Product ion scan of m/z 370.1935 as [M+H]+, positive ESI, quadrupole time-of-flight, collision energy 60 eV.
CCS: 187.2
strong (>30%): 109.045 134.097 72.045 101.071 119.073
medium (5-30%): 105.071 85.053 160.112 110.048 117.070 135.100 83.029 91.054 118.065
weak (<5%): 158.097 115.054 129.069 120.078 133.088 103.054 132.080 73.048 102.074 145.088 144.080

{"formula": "C21H24FN3O2", "groups": "amide; tertiary amine; benzene ring; piperazine; aryl fluoride", "smiles": "CN1CCN(C(=O)CNC(=O)Cc2cccc(F)c2)C(c2ccccc2)C1"}
